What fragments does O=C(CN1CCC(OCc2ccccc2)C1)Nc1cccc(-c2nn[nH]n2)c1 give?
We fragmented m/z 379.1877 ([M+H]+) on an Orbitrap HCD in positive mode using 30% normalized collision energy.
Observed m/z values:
91.0540 100%
100.0754 85%
190.1226 49%
84.0805 25%
98.0598 22%
82.0648 21%
80.0492 15%
106.0649 11%
